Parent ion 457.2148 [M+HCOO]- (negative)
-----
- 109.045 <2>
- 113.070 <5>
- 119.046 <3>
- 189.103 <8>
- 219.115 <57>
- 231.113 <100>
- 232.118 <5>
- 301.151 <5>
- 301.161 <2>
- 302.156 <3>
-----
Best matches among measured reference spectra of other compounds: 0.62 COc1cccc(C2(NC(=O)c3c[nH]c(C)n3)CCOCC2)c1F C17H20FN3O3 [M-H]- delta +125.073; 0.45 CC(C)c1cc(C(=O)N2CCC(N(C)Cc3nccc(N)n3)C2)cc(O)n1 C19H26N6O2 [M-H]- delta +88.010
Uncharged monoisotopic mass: 412.2162
Composition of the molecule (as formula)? C24H29FN2O3
In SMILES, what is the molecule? O=C(NC1CCOC(c2ccccc2)C1)N1CCC(O)(Cc2ccc(F)cc2)CC1
Substance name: 4-[(4-fluorophenyl)methyl]-4-hydroxy-N-(2-phenyloxan-4-yl)piperidine-1-carboxamide
Instrument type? Bruker timsTOF Pro 2
Energy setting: 40 eV
Collision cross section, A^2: 225.8
